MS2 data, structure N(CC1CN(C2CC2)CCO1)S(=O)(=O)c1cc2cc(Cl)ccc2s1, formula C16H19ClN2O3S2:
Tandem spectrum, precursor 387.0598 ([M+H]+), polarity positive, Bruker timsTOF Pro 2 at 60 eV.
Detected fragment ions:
strong (>30%): 166.9720 122.9999
medium (5-30%): 154.9721 126.0918 132.0032 111.0682 82.0659
weak (<5%): 110.0971 96.0811 94.0656 84.0814 70.0655
Ion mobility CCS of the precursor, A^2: 195.2
